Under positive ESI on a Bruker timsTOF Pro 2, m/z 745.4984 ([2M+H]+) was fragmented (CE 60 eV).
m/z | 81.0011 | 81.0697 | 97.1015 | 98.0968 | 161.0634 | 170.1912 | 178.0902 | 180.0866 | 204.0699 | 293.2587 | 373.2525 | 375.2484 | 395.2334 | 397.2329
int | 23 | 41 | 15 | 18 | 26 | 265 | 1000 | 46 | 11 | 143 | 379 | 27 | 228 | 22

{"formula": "C19H36N2O3S", "fragments": "293.2587 C18H33N2O+; 178.0902 C7H16NO2S+; 170.1912 C11H24N+; 81.0697 C6H9+", "smiles": "CC1CC(CCNC(=O)NC2CCCC(S(C)(=O)=O)C2)CC(C)(C)C1"}
